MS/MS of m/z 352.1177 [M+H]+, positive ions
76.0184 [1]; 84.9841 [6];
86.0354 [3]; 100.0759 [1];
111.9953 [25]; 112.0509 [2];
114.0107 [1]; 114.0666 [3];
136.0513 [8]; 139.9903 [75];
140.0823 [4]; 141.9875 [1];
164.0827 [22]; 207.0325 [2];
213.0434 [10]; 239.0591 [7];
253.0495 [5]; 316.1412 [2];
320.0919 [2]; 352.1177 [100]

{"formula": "C15H18ClN5O3", "smiles": "CCn1c(C2CC(OC)CN2C(=O)c2ccncc2Cl)n[nH]c1=O", "instrument": "Bruker timsTOF Pro 2", "collision_energy": "stepped 20/40/60 eV", "ccs": "177.0"}
